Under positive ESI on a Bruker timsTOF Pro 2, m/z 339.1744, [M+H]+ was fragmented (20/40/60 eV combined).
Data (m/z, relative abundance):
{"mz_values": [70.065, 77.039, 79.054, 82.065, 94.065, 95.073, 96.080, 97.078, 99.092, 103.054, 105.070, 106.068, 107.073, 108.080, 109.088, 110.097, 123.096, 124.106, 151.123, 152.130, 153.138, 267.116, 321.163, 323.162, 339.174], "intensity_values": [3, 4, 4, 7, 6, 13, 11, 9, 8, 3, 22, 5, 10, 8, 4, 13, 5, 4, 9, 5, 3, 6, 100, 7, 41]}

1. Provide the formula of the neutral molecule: C17H26N2O3S
2. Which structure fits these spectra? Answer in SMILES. O=S(=O)(CCc1ccccc1)N1CCN(CC(O)C2CC2)CC1
